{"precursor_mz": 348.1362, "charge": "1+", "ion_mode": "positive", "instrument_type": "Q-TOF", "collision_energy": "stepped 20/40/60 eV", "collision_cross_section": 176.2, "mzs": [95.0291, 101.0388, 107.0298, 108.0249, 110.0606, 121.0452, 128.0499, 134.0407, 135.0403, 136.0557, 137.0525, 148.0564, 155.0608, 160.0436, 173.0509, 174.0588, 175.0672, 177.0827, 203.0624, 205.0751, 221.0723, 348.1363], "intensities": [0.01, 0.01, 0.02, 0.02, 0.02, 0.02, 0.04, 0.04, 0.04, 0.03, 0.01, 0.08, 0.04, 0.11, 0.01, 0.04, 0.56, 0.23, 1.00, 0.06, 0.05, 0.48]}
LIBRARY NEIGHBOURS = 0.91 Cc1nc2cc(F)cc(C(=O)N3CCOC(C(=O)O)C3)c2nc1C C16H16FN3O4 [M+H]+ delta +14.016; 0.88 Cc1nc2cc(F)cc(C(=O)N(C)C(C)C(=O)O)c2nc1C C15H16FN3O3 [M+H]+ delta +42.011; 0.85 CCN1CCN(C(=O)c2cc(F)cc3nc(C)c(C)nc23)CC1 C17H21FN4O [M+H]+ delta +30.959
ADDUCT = [M+H]+
NEUTRAL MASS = 347.1281
CANDIDATE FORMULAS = C17H18FN3O4 (+2.3 ppm), C15H23F2N3S2 (-3.5 ppm), C12H19ClFN7O2 (+4.7 ppm), C10H21N9OS2 (-6.1 ppm), C17H21ClF3NO (+7.3 ppm); 73 CHNOPSFCl formulas within 10 ppm
FORMULA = C17H18FN3O4
RDBE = 10
SMILES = Cc1nc2cc(F)cc(C(=O)N3CCOC(CC(=O)O)C3)c2nc1C
